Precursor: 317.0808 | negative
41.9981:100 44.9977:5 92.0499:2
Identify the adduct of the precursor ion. [M-H]-
Give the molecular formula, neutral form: C15H15ClN4O2
Proposed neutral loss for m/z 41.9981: C14H14ClN3O
Deduced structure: CC(C)c1ncc(Cl)c(C(=O)Nc2ccc(C(N)=O)cc2)n1
Instrument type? Orbitrap ID-X
Which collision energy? 60% (normalized)
